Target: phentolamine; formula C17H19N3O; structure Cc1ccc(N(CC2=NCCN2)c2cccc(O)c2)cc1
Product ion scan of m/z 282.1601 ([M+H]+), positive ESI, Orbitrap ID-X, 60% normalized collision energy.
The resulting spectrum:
120.0441  100 "C7H6NO+" | 118.0648  87 "C8H8N+" | 111.0437  83 | 212.1070  66 "C14H14NO+" | 91.0539  46 "C7H7+" | 109.0645  44 | 119.0600  25 "C7H7N2+"
